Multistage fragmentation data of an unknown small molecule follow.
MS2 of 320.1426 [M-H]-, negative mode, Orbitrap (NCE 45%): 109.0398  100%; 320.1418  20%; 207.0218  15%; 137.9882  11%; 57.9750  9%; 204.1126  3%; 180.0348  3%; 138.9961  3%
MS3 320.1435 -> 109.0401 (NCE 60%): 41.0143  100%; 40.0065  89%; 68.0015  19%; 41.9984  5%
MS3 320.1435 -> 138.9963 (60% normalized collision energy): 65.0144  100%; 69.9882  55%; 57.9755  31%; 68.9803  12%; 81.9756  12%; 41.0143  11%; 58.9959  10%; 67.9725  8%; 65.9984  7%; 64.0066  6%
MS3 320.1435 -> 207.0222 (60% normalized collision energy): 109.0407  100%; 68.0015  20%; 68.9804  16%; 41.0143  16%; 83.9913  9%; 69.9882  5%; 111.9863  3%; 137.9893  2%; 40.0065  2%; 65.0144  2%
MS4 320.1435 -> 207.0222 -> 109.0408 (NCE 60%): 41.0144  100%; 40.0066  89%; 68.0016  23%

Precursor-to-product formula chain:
C16H22N3O2S- -(C11H19NO)-> C5H3N2OS-
C16H22N3O2S- -(C7H15N)-> C9H7N2O2S-
Q: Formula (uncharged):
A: C16H23N3O2S
Q: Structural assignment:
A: CCC1CCCCN1C(=O)Cc1csc(NC(=O)C2CC2)n1
